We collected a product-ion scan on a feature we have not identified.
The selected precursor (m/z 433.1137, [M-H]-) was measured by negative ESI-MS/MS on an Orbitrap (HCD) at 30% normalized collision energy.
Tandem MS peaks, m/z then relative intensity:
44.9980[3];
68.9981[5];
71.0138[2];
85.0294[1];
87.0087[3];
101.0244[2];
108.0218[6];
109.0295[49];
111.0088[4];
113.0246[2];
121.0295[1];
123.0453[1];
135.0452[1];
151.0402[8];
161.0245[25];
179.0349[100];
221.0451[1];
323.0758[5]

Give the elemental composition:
C21H22O10
Tentative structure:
O=C1C=CC(O)(C=CC(=O)OCC2OC(Oc3ccc(O)cc3)C(O)C(O)C2O)C=C1
What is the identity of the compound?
Robustaside D
